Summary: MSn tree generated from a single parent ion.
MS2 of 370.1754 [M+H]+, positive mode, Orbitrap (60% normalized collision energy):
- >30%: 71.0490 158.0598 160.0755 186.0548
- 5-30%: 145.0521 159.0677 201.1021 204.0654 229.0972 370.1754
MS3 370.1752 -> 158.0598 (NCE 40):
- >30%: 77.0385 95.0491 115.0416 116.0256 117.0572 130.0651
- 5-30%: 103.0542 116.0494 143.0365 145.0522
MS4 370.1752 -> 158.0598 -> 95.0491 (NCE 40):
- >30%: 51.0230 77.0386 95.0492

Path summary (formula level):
C20H24N3O4+ -(C10H16N2O3)-> C10H8NO+ -(C4HN)-> C6H7O+
Q: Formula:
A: C20H23N3O4
Q: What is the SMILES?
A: COc1ccc2nccc(C(=O)N3CCN(C(=O)C4CCCO4)CC3)c2c1
